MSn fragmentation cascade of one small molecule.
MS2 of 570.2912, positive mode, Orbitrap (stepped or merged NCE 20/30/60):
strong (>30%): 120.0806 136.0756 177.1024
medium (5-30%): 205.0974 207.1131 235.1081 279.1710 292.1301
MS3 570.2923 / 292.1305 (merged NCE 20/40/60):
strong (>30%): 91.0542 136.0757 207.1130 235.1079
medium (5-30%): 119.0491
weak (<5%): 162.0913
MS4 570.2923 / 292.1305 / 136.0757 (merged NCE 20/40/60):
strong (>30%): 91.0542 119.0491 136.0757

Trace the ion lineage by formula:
C29H40N5O7+, minus C15H22N2O3 gives C14H18N3O4+, minus C6H8N2O3 gives C8H10NO+
ADDUCT: [M+H]+
FORMULA: C29H39N5O7
CLASS: Organic acids and derivatives > Carboxylic acids and derivatives > Amino acids, peptides, and analogues
SMILES: CC(C)CC(NC(=O)C(Cc1ccccc1)NC(=O)CNC(=O)C(C)NC(=O)C(N)Cc1ccc(O)cc1)C(=O)O
NAME: DADLE
